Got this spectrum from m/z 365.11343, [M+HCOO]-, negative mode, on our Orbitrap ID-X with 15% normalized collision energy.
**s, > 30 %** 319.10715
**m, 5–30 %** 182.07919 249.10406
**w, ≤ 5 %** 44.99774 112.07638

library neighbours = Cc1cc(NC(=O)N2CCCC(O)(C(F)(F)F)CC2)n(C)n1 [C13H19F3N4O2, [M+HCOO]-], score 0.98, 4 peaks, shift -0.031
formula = C14H16F4N2O2
precursor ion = C15H17F4N2O4-
smiles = O=C(Nc1cccc(F)c1)N1CCC(C(O)C(F)(F)F)CC1
